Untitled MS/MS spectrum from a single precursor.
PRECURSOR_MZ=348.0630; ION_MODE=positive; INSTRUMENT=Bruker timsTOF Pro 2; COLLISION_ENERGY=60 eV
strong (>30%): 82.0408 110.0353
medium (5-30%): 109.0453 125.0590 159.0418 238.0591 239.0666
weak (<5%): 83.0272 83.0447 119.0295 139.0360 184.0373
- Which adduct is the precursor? [M+H]+
- MONOISOTOPIC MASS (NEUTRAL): 347.0551
- Elemental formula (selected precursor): C13H13F3N3O3S+
- Major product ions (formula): 159.0418 C8H6F3+; 110.0353 C4H4N3O+
- Determine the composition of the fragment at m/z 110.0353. C4H4N3O+
- What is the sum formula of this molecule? C13H12F3N3O3S
- What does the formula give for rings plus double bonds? 8
- Enter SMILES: COc1cnc(NS(=O)(=O)c2ccc(C(F)(F)F)cc2C)nc1
- Annotated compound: N-(5-methoxypyrimidin-2-yl)-2-methyl-4-(trifluoromethyl)benzene-1-sulfonamide
